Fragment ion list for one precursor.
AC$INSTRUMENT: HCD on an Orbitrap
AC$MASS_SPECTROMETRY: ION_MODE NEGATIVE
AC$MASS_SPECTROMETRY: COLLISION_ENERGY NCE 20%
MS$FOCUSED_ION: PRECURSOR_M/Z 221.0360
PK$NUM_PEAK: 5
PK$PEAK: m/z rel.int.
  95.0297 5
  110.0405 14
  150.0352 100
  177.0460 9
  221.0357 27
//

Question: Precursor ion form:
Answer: [M-H]-
Question: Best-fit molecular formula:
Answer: C10H7FN2O3
Question: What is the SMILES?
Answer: O=C(O)c1nn(-c2cccc(F)c2)cc1O
